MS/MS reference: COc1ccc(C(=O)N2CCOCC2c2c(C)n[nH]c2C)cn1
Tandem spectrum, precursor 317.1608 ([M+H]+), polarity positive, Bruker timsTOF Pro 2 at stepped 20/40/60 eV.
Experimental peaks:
Product m/z  Relative intensity
80.0504  3
93.0218  3
95.0137  11
108.0453  11
136.0399  100
139.0874  10
179.0823  24
221.0928  5
232.1086  6
317.1614  68
